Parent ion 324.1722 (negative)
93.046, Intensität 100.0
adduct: [M-H]-
candidate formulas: C19H23N3O2 (+1.4 ppm), C14H26F3N3S (-1.5 ppm), C9H24FN9OS (-4.2 ppm), C18H28ClNO2 (-4.2 ppm), C16H27N3O2S (-9.0 ppm); 27 CHNOPSFCl formulas within 10 ppm
formula: C19H23N3O2
precursor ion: C19H22N3O2-
fragments: 93.046 C5H5N2-
smiles: Cc1ccc(C(C)(C)C(=O)NCCC(=O)Nc2ccncc2)cc1
name: 2-methyl-2-(4-methylphenyl)-N-{2-[(pyridin-4-yl)carbamoyl]ethyl}propanamide
instrument: Bruker timsTOF Pro 2
collision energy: 60 eV
ccs: 179.8
